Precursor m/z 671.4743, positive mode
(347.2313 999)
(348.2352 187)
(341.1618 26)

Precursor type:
[2M+Na]+
What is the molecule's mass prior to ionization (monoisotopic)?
324.2413
So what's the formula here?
C18H32N2O3
Which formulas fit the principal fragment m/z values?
347.2313 C18H32N2NaO3+
MS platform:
Bruker timsTOF Pro 2
Which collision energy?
60 eV
Collision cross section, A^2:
256.3
